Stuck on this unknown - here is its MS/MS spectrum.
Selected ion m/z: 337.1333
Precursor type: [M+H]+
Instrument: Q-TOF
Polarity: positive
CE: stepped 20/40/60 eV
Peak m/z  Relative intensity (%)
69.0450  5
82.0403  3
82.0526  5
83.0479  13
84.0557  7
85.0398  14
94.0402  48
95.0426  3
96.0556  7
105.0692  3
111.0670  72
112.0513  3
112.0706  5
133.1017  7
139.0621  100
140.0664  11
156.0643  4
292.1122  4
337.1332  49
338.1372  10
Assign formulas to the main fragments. 139.0621 C5H7N4O+; 133.1017 C10H13+; 111.0670 C4H7N4+; 96.0556 C4H6N3+; 94.0402 C4H4N3+. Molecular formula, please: C15H20N4O3S. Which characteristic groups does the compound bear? amide, aniline nitrogen, sulfonamide, benzene ring, pyrazole. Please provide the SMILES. Cc1cc(C)c(C)c(S(=O)(=O)Nc2cnn(CC(N)=O)c2)c1C.
